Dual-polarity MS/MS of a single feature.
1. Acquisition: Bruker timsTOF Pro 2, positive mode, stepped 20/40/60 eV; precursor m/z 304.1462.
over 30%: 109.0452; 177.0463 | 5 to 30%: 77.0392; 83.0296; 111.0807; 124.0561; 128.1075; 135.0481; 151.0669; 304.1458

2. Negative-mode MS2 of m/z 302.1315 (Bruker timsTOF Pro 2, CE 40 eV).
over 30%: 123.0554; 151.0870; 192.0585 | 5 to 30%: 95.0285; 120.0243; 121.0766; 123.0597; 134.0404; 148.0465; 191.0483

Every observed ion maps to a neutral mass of 303.1389 from 304.1462 as [M+H]+; 303.1388 from 302.1315 as [M-H]-.
Q: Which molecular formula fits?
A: C16H18FN3O2
Q: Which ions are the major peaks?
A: from the [M+H]+ precursor, 177.0463 C9H6FN2O+, 151.0669 C8H8FN2+, 128.1075 C7H14NO+, 111.0807 C7H11O+, 109.0452 C7H6F+
Q: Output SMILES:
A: Fc1ccc(Cc2noc(NC3CCOC3C3CC3)n2)cc1
